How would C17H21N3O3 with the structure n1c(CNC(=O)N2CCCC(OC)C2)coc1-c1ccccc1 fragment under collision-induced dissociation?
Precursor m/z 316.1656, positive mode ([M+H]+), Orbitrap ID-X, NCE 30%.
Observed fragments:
158.0600 100 C10H8NO+
116.1069 99 C6H14NO+
142.0862 52 C7H12NO2+
201.0659 48 C11H9N2O2+
84.0807 47 C5H10N+
130.0651 14 C9H8N+
103.0541 13
70.0650 12 C4H8N+
82.0650 7 C5H8N+
213.1235 6
105.0334 4
110.0600 3 C6H8NO+
